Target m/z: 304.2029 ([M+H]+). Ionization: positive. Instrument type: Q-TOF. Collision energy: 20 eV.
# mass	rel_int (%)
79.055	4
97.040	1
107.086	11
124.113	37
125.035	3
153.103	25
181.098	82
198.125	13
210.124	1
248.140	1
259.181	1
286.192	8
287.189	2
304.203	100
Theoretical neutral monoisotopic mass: 303.1947. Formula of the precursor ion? C17H26N3O2+. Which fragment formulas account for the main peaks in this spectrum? 198.125 C9H16N3O2+, 181.098 C9H13N2O2+, 153.103 C8H13N2O+, 124.113 C8H14N+, 107.086 C8H11+. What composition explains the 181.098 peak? C9H13N2O2+. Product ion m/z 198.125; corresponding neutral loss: C8H10. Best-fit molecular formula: C17H25N3O2. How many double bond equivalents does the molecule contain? 7. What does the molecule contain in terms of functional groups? amide, pyrazole. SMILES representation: CC(C)Cn1[nH]c(CC(=O)NC2C3C4CCC(C4)C23)cc1=O.
